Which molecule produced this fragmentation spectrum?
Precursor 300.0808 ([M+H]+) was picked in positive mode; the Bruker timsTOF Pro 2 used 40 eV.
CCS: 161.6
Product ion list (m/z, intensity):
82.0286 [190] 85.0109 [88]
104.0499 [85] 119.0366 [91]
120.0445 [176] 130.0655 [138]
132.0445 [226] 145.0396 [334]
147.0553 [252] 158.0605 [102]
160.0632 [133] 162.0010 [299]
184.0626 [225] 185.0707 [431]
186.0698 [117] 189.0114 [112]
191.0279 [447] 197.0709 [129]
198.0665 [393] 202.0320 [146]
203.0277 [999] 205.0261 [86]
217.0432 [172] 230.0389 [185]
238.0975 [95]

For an [M+H]+ ion, the uncharged species has mass 300.0808 - 1.0073 = 299.0735 Da.
Within 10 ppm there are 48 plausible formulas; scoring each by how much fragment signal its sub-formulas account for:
C7H15ClFN7OS +1.3 ppm, 87%
C12H14FN3O3S -1.6 ppm, 88%
C15H13N3O2S +2.3 ppm, 98%
C10H14ClN7S +5.1 ppm, 87%
C8H10FN9OS +7.4 ppm, 94%
Consensus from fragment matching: C15H13N3O2S (+2.3 ppm error, RDBE 11).
Fragment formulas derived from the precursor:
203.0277 C10H7N2OS+, loss of C5H7NO
191.0279 C9H7N2OS+, loss of C6H7NO
185.0707 C11H9N2O+, loss of C4H5NOS
162.0010 C8H4NOS+, loss of C7H10N2O
145.0396 C8H5N2O+, loss of C7H9NOS
Bond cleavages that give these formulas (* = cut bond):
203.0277 *CSc1nc2ccccc2c(=O)n1C*
185.0707 *c1nc2ccccc2c(=O)n1CC=C
145.0396 *c1nc2ccccc2c(=O)n1*
Spectrum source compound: C=CCn1c(SCc2ccon2)nc2ccccc2c1=O, C15H13N3O2S.
